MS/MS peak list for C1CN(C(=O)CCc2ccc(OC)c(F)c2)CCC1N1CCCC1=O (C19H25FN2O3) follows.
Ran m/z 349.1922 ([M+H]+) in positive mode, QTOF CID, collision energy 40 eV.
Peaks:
84.081 46
86.060 4
112.076 2
124.077 12
139.056 81
152.108 34
153.072 4
169.134 100
Ion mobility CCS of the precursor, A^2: 181.9
